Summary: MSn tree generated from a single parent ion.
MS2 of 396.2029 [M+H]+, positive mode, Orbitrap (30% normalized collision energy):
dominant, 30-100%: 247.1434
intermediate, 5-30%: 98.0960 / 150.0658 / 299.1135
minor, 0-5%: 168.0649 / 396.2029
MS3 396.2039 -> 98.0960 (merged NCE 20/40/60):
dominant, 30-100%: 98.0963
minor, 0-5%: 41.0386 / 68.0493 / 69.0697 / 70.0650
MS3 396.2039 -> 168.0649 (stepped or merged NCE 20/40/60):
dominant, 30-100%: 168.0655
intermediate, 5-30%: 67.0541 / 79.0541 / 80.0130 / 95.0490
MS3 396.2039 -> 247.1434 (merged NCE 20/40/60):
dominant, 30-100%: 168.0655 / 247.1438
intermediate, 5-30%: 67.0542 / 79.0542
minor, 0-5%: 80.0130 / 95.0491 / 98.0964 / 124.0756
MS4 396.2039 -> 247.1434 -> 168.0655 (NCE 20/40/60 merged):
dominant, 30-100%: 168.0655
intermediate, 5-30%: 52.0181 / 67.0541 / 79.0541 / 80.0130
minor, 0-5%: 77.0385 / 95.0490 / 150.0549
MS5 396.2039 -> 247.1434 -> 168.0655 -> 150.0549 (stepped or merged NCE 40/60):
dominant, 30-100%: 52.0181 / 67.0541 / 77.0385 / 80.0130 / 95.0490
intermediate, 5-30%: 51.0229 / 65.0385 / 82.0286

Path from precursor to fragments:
C21H26N5O3+ -(C15H14N4O3)-> C6H12N+
C21H26N5O3+ -(C7H7N3O)-> C14H19N2O2+
Empirical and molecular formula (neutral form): C21H25N5O3. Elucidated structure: c1cc2nc(C)cn2nc1OCC1CCN(C(=O)c2noc3c2CCCC3)CC1.
